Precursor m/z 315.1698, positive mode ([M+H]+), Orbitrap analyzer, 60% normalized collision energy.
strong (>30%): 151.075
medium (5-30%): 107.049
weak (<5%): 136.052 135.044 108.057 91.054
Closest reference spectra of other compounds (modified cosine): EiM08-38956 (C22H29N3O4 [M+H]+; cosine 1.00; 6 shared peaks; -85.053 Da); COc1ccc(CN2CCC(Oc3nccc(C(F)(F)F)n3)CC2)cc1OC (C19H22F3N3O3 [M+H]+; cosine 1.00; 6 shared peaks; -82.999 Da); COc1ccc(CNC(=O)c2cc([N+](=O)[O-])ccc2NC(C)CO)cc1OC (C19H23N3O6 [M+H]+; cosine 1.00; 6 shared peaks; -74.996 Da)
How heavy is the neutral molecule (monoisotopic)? 314.1630
Formula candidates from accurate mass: C16H24F2N2S (-1.0 ppm), C18H22N2O3 (-1.7 ppm), C11H28ClN4O2P (-4.2 ppm); 18 CHNOPSFCl formulas within 5 ppm
Which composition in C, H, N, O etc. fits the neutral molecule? C18H22N2O3
Fragment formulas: 151.075 C9H11O2+; 108.057 C7H8O+; 107.049 C7H7O+
Do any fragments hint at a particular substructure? 91.054 = benzyl/tropylium
Give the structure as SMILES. COc1cccc(CN2CC(Oc3ccnc(C)c3)C2)c1OC
Name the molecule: 4-({1-[(2,3-dimethoxyphenyl)methyl]azetidin-3-yl}oxy)-2-methylpyridine
